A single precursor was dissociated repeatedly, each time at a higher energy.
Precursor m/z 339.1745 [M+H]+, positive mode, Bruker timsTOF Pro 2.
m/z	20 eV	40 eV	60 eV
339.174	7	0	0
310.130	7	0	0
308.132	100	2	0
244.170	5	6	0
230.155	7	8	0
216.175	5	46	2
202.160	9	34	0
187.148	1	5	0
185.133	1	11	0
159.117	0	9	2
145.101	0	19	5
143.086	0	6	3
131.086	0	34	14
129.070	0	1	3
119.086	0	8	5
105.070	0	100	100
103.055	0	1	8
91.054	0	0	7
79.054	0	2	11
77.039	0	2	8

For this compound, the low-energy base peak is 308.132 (C16H22NO3S+) and the high-energy base peak is 105.070 (C8H9+).
1. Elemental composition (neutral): C17H26N2O3S
2. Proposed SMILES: CNS(=O)(=O)CC(=O)N1CCC(CCc2ccc(C)cc2)CC1
